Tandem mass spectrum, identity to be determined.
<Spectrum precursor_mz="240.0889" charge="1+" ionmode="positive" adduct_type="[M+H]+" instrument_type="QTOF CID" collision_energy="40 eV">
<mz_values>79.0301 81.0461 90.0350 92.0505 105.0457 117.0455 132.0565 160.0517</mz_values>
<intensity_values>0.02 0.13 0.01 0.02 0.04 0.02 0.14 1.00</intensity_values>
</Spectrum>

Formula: C12H9N5O
Smiles: O=C(Nc1nc2ccccc2[nH]1)c1ccncn1
